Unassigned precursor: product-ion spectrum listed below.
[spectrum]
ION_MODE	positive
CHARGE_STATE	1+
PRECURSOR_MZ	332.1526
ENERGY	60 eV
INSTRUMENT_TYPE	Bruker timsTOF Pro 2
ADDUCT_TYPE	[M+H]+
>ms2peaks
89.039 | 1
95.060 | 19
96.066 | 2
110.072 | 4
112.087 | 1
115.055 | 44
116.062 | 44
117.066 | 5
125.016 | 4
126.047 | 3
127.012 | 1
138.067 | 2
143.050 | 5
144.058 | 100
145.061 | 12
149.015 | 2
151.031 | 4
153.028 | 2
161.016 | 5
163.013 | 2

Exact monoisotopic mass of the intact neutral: 331.1451. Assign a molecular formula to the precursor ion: C18H23ClN3O+. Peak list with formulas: 161.016 C10H6Cl+; 143.050 C10H7O+; 116.062 C9H8+; 115.055 C9H7+; 95.060 C5H7N2+. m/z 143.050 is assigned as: C10H7O+. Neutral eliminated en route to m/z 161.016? C8H17N3O. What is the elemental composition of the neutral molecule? C18H22ClN3O. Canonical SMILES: Cc1nn(C(C)C)c(C)c1NC(=O)C1CC1c1ccc(Cl)cc1.
